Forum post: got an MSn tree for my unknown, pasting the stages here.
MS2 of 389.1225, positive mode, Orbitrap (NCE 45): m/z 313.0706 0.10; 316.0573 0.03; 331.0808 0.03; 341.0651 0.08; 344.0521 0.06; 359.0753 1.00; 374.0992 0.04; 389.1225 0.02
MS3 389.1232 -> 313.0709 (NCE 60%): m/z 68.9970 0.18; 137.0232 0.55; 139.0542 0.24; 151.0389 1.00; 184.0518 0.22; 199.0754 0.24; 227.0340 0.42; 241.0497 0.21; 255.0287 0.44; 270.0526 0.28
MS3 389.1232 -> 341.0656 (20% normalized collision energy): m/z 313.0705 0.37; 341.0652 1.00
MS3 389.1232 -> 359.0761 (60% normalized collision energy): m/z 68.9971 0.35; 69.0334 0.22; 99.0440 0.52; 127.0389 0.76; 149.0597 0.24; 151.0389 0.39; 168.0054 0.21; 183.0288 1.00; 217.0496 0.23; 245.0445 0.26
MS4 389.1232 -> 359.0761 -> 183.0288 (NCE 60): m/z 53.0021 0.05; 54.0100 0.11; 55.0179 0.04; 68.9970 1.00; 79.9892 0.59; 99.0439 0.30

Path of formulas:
C20H21O8+ -(C3H8O2)-> C17H13O6+
C20H21O8+ -(C2H8O)-> C18H13O7+
C20H21O8+ -(C2H6)-> C18H15O8+
1. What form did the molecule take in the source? [M+H]+
2. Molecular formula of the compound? C20H20O8
3. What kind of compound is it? Phenylpropanoids and polyketides / Flavonoids
4. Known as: 3'-Demethylnobiletin
5. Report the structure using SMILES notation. c12oc(-c3ccc(OC)c(O)c3)cc(=O)c1c(OC)c(OC)c(OC)c2OC
